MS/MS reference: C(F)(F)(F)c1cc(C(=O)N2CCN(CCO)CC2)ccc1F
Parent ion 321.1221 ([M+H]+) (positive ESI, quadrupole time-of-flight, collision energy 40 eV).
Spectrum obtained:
163.0174 109
191.0122 999
234.0544 72 C10H8F4NO+
235.0378 28
260.0699 94 C12H10F4NO+
278.0805 75 C12H12F4NO2+
Ion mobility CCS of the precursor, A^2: 174.8
